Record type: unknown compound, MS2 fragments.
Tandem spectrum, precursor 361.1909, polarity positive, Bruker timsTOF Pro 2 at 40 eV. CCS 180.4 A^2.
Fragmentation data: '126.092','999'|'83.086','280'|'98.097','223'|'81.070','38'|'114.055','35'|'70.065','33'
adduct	[M+H]+
formula	C15H28N4O4S
smiles	O=C(N1CCCCCC1)N1CCN(S(=O)(=O)N2CCOCC2)CC1
